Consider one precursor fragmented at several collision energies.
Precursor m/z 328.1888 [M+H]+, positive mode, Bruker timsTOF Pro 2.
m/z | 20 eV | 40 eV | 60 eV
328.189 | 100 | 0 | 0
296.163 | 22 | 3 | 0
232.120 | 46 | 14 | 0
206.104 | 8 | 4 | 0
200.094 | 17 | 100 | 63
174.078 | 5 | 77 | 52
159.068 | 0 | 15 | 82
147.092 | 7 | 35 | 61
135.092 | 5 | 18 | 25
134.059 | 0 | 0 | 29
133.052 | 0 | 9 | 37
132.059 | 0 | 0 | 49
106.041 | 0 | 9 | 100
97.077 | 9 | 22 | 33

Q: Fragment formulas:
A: 296.163 C15H18N7+, 232.120 C11H14N5O+, 200.094 C10H10N5+, 174.078 C8H8N5+, 159.068 C8H7N4+, 147.092 C9H11N2+, 135.092 C8H11N2+, 134.059 C8H8NO+
Q: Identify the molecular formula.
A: C16H21N7O
Q: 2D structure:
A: COC1CC(c2nc(C)c(C)[nH]2)N(c2cc3nncn3c(C)n2)C1
